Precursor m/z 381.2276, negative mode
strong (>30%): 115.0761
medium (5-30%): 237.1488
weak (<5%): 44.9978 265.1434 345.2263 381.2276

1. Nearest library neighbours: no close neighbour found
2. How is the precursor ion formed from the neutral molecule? [M-H]-
3. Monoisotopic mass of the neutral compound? 382.2355
4. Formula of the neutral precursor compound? C21H34O6
5. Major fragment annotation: 265.1434 C15H21O4-; 237.1488 C14H21O3-; 115.0761 C6H11O2-
6. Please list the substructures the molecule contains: ester; alcohol
7. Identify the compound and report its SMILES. CCCCCC(=O)OC1C=C2COC(O)C2(O)C2(C)C(O)CCC(C)(C)C12
8. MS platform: Orbitrap ID-X
9. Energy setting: merged NCE 15/20/60
